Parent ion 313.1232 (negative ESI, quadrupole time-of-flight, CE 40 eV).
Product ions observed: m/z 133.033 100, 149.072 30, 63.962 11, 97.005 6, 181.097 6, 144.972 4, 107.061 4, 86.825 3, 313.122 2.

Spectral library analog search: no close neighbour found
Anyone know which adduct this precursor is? [M-H]-
Formulas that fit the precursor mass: C14H22N2O4S (+1.4 ppm), C7H17ClF2N10 (+3.3 ppm), C16H23ClO4 (+6.3 ppm), C10H22N2O9 (-6.5 ppm); 48 CHNOPSFCl formulas within 10 ppm
Which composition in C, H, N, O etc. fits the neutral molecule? C14H22N2O4S
Identify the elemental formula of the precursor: C14H21N2O4S-
Main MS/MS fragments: 149.072 C8H9N2O-, 133.033 C5H9O2S-, 63.962 O2S-
Give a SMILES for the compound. COC1(c2noc(CS(=O)(=O)C3CCCC3)n2)CCCC1
